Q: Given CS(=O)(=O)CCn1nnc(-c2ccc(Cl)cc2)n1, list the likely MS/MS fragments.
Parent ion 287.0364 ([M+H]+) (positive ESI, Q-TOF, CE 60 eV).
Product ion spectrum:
mz,intensity
152.012,36
138.011,623
125.015,29
125.004,164
118.053,177
115.055,89
111.000,301
104.050,48
102.034,75
90.034,207
89.040,83
89.025,23
78.985,999
77.038,44
75.023,59
